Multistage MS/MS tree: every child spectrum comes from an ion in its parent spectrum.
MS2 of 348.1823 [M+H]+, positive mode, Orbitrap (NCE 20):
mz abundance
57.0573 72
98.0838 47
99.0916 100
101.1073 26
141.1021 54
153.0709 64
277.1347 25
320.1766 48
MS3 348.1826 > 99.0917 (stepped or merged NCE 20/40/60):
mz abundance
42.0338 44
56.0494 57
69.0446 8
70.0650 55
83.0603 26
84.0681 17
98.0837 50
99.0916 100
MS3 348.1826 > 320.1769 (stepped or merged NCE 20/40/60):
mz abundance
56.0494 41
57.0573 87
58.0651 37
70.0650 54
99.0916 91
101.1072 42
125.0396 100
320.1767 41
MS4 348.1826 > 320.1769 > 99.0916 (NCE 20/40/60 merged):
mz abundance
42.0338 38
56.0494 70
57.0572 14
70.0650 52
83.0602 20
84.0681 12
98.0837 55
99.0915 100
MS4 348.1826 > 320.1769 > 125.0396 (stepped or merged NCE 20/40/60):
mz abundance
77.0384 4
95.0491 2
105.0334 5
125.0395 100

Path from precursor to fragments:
C17H23FN5O2+ -(C12H12FN3O2)-> C5H11N2+
C17H23FN5O2+ -(N2)-> C17H23FN3O2+ -(C12H12FNO2)-> C5H11N2+
C17H23FN5O2+ -(N2)-> C17H23FN3O2+ -(C10H17N3O)-> C7H6FO+
{"formula": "C17H22FN5O2", "smiles": "CCOc1ccc(-c2cn(CC(=O)N3CCN(C)CC3)nn2)cc1F"}
